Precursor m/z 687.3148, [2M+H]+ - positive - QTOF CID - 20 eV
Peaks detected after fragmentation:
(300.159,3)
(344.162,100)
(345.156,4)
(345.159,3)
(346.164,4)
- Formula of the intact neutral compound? C18H21N3O4
- Determine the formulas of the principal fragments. 344.162 C18H22N3O4+
- Propose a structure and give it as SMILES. COC(C)(C(=O)O)C(=O)Nc1cccc(-c2cn3c(n2)CCCC3)c1
- Which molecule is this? 2-[(3-{5H,6H,7H,8H-imidazo[1,2-a]pyridin-2-yl}phenyl)carbamoyl]-2-methoxy-2-methylacetic acid
